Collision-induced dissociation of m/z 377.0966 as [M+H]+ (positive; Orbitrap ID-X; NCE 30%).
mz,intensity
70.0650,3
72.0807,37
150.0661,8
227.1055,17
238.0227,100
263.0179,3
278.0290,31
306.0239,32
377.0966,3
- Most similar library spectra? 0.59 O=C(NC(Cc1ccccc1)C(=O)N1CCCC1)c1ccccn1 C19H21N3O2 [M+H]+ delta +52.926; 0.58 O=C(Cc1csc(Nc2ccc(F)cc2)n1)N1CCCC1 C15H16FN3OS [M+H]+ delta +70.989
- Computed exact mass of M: 376.0899
- Identify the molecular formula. C17H21BrN4O
- Fragment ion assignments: 306.0239 C13H13BrN3O+; 278.0290 C12H13BrN3+; 238.0227 C11H13BrN+; 227.1055 C13H13N3O+; 72.0807 C4H10N+
- Diagnostic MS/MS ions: 70.0650 = pyrrolinium (proline/pyrrolidine immonium)
- SMILES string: CCn1cc(NC(=O)C(c2ccc(Br)cc2)N2CCCC2)cn1
